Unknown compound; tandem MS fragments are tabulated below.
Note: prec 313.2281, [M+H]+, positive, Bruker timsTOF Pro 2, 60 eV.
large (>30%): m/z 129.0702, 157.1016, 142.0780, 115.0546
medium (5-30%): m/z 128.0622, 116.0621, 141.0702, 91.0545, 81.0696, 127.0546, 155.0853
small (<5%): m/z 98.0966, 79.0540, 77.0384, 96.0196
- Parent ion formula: C20H29N2O+
- Which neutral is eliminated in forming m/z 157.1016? C8H16N2O
- Characteristic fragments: 91.0545 = benzyl/tropylium
- Candidate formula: C20H28N2O
- Proposed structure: CC(=O)NC1CCC(NC2CC3CCCc4cccc2c43)CC1
